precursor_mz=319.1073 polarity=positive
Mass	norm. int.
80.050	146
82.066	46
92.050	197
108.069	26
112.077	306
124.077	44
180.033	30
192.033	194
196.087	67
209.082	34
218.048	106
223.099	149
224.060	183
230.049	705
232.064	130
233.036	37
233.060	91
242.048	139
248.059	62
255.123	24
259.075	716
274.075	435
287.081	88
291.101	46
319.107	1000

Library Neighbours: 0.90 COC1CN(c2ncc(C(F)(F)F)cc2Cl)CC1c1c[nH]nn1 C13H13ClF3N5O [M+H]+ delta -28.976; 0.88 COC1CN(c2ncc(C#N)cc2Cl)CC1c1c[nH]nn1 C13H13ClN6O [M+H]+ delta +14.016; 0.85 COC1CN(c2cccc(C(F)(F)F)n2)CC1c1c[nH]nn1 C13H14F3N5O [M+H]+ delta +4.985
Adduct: [M+H]+
Candidate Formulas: C14H15ClN6O (+1.4 ppm), C11H18F4N2O2S (-7.8 ppm), C10H19N6O2PS (-8.7 ppm), C14H20ClFN2OS (+9.9 ppm); 72 CHNOPSFCl formulas within 10 ppm
Formula: C14H15ClN6O
Fragments: 230.049 C12H9ClN3+, 224.060 C10H11ClN3O+, 192.033 C9H7ClN3+, 92.050 C6H6N+, 80.050 C5H6N+
Name: 5-chloro-2-[(3S,4S)-3-methoxy-4-(1H-1,2,3-triazol-4-yl)pyrrolidin-1-yl]-4-methylpyridine-3-carbonitrile
Smiles: COC1CN(c2ncc(Cl)c(C)c2C#N)CC1c1c[nH]nn1
Instrument: Bruker timsTOF Pro 2
Collision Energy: 20 eV
Ccs: 170.0
